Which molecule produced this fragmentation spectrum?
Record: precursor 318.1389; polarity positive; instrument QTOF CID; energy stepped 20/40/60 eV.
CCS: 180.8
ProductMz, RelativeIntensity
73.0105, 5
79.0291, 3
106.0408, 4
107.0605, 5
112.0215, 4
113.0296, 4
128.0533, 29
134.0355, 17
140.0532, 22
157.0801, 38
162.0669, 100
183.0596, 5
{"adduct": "[M+H]+", "formula": "C15H19N5OS", "smiles": "Cc1cnc(C(C)CNC(=O)Nc2cnc(C3CC3)nc2)s1", "name": "1-(2-cyclopropylpyrimidin-5-yl)-3-[2-(5-methyl-1,3-thiazol-2-yl)propyl]urea"}
